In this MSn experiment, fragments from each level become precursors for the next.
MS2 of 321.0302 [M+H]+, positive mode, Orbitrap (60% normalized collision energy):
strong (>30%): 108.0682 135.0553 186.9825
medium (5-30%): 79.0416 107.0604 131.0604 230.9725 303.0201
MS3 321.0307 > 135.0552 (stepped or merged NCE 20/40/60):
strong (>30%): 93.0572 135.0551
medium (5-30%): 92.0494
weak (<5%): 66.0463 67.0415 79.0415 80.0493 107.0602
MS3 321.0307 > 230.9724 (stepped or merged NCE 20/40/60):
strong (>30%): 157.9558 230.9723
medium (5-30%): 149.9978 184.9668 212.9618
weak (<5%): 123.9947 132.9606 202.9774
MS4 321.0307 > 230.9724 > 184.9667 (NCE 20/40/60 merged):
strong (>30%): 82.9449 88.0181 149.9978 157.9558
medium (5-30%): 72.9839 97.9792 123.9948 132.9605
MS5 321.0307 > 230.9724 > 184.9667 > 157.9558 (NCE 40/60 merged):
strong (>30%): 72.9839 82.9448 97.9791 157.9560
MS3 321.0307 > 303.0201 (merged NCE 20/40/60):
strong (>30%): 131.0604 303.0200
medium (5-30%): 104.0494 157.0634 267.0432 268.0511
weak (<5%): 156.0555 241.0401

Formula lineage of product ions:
C14H11Cl2N4O+ -(C7H4Cl2N2)-> C7H7N2O+
C14H11Cl2N4O+ -(H2O)-> C14H9Cl2N4+
What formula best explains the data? C14H10Cl2N4O
Can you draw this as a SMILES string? O=C(NCc1ccncc1)c1cn2cc(Cl)cc(Cl)c2n1
